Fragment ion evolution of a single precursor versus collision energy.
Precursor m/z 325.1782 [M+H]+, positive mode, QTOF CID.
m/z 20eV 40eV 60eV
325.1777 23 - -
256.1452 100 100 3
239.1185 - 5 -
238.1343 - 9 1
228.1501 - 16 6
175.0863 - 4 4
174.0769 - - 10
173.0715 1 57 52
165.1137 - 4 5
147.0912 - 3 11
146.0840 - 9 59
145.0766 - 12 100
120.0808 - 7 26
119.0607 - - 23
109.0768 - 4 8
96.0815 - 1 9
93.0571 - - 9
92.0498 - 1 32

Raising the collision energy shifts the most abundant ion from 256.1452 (C15H18N3O+) to 145.0766 (C9H9N2+).
{"fragments": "256.1452 C15H18N3O+, 228.1501 C14H18N3+, 173.0715 C10H9N2O+, 146.0840 C9H10N2+, 145.0766 C9H9N2+, 119.0607 C7H7N2+", "formula": "C17H20N6O", "smiles": "Cc1ccc2nc(CN3CCCCC3c3nnc[nH]3)cc(=O)n2c1", "name": "7-methyl-2-{[2-(4H-1,2,4-triazol-3-yl)piperidin-1-yl]methyl}-4H-pyrido[1,2-a]pyrimidin-4-one"}
